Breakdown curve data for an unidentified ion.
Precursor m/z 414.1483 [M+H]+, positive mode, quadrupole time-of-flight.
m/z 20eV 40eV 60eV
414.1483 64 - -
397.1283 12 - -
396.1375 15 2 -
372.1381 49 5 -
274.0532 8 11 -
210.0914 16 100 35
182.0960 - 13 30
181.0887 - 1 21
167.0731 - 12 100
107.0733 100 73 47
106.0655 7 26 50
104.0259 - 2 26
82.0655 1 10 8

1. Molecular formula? C21H23N3O4S
2. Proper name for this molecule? N-(4-methylphenyl)-4-{4-oxo-3,9-diazabicyclo[4.2.1]nonane-9-carbonyl}benzene-1-sulfonamide
3. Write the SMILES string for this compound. c1(NS(=O)(=O)c2ccc(C(=O)N3C4CCC3CC(=O)NC4)cc2)ccc(C)cc1
